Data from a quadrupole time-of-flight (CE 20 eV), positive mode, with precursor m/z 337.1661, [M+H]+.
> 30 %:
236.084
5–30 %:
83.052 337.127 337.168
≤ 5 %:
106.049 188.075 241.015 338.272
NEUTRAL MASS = 336.1586
FORMULA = C19H20N4O2
SMILES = c1ccc2nnn(Cc3ccc(C(=O)NC4CCOCC4)cc3)c2c1
